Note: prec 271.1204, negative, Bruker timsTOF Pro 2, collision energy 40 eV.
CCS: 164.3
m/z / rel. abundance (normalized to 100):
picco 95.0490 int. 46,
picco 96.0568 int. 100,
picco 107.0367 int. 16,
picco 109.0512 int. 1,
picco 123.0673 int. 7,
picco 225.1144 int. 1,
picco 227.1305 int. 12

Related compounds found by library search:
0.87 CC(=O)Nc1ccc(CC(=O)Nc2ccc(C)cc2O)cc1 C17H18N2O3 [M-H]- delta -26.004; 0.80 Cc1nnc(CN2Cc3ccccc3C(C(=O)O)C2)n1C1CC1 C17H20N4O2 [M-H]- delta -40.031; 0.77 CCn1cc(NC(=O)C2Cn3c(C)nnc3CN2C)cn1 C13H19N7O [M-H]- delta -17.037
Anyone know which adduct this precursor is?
[M-H]-
Which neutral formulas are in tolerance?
C14H16N4O2 (+1.3 ppm), C8H22Cl2N6 (-2.3 ppm), C8H18F2N4O4 (-7.1 ppm), C7H21FN6S2 (+8.7 ppm); 21 CHNOPSFCl formulas within 10 ppm
Identify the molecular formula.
C14H16N4O2
Interpreted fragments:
227.1305 C13H15N4-; 123.0673 C5H7N4-; 107.0367 C4H3N4-; 96.0568 C4H6N3-
Name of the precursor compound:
2-[(3-methyl-1H-1,2,4-triazol-5-yl)methyl]-1,2,3,4-tetrahydroisoquinoline-4-carboxylic acid
Best-matching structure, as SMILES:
Cc1n[nH]c(CN2Cc3ccccc3C(C(=O)O)C2)n1
